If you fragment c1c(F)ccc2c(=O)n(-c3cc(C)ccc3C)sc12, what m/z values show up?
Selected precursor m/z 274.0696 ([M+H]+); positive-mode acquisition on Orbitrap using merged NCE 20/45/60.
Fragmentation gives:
High: 274.0700 [C15H13FNOS+]
Mid: 79.0540; 91.0541 [C7H7+]; 93.0697 [C7H9+]; 95.0490; 105.0697 [C8H9+]; 120.0807; 121.0647
